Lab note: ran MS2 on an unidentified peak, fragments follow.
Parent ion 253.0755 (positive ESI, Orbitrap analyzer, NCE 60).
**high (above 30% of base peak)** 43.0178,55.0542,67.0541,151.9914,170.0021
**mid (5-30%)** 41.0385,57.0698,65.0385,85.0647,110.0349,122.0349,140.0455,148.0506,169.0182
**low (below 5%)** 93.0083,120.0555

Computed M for [M+H]+: 253.0755 - 1.0073 = 252.0682
Mass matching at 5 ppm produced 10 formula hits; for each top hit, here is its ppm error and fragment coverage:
C10H18ClO3P +0.1 ppm, 48%
C10H12N4O2S +0.5 ppm, 100%
C10H9F5N2 -1.5 ppm, 52%
C9H14ClFN2O3 +2.1 ppm, 82%
C7H10F2N4O4 +4.8 ppm, 71%
C10H12N4O2S explains the most fragment signal, so it is taken as the formula (+0.5 ppm, 7 rings plus double bonds).
Fragment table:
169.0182 C5H5N4OS+, loss of C5H8O
151.9914 C5H2N3OS+, loss of C5H11NO
85.0647 C5H9O+, loss of C5H4N4OS
67.0541 C5H7+, loss of C5H6N4O2S
57.0698 C4H9+, loss of C6H4N4O2S; butyl cation
55.0542 C4H7+, loss of C6H6N4O2S
43.0178 C2H3O+, loss of C8H10N4OS
Substructures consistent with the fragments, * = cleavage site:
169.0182 *n1c(=S)[nH]c(=O)c2[nH]cnc21
85.0647 *CC1CCCO1
Verdict: O=c1[nH]c(=S)n(CC2CCCO2)c2nc[nH]c12 (formula C10H12N4O2S).
